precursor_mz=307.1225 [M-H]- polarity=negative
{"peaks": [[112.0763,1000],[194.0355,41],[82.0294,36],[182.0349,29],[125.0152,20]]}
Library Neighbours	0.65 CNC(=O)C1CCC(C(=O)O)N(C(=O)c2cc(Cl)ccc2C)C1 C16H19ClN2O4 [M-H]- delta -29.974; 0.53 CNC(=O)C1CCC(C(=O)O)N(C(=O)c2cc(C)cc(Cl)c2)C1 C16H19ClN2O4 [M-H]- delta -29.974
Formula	C16H21ClN2O2
Rdbe	7
Smiles	C(NC(=O)CCNC(=O)C1CCCC1)c1ccccc1Cl
Instrument	Bruker timsTOF Pro 2
Collision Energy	40 eV
Ccs	177.8
